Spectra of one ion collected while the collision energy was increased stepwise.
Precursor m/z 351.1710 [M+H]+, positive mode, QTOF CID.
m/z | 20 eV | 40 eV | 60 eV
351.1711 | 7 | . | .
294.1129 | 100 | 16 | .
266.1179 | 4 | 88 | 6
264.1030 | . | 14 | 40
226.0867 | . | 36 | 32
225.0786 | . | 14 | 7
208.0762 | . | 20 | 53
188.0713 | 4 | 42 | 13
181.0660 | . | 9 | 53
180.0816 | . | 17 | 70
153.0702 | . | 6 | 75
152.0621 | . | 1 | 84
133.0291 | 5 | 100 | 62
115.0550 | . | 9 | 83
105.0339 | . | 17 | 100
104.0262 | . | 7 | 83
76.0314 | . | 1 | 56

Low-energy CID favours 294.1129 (C18H16NO3+), whereas high-energy CID favours 105.0339 (C7H5O+).
Formula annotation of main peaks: 294.1129 C18H16NO3+; 266.1179 C17H16NO2+; 264.1030 C17H14NO2+; 226.0867 C14H12NO2+; 225.0786 C14H11NO2+; 208.0762 C14H10NO+; 188.0713 C11H10NO2+; 180.0816 C13H10N+
Write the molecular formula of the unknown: C21H22N2O3
Canonical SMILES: Cc1ccc2c(c1)N(C(=O)c1cccc(C(=O)NC3CC3)c1)CC(C)O2
